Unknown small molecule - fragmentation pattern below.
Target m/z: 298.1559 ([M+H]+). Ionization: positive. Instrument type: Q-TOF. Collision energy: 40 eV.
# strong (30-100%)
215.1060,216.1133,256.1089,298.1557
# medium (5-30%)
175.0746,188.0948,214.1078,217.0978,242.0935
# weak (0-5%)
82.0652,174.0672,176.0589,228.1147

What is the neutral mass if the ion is [M+H]+? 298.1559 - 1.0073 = 297.1486 Da.
22 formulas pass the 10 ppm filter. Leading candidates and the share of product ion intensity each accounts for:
C12H22F3N3S -0.1 ppm, 69%
C9H21ClFN7O +2.1 ppm, 73%
C8H21FN7O2P +2.6 ppm, 94%
C17H19N3O2 +3.0 ppm, 94%
C9H23N5O4S +5.2 ppm, 86%
Rather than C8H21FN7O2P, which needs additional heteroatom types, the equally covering C17H19N3O2 is selected (+3.0 ppm, RDBE 10).
Given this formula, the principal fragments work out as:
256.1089 C14H14N3O2+, loss of C3H6
242.0935 C13H12N3O2+, loss of C4H8
216.1133 C12H14N3O+, loss of C5H6O
188.0948 C11H12N2O+, loss of C6H8NO
174.0672 C9H8N3O+, loss of C8H12O
All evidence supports C17H19N3O2 with the connectivity C=CCCC(=O)Nc1ccc2nc3n(c(=O)c2c1)CCCC3.
